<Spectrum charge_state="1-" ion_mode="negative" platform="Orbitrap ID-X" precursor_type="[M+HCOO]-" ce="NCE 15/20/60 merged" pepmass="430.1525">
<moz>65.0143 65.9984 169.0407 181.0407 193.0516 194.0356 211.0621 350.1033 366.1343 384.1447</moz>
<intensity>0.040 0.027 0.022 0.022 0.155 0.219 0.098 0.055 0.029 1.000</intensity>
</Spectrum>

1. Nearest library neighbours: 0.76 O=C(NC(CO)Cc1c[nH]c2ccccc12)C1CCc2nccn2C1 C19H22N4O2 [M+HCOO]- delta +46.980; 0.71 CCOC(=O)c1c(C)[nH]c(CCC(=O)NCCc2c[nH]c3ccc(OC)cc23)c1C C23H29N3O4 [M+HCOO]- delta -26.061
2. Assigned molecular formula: C22H19N5O2
3. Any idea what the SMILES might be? Cc1ccc(C(=O)NC2CC2)cc1-n1ncc(C(=O)c2cccc(C#N)c2)c1N
4. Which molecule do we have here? Acumapimod
